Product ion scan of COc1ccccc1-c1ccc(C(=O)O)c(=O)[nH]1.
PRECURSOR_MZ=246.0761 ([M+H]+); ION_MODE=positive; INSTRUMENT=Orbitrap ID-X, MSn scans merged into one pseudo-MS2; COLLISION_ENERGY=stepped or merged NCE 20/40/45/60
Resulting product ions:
[50.015,9]
[75.023,10]
[76.031,14]
[77.039,14]
[95.049,10]
[102.046,47]
[128.050,14]
[129.057,38]
[130.041,10]
[156.044,82]
[157.052,76]
[185.047,38]
[212.034,31]
[230.045,16]
[231.052,14]
[246.077,100]
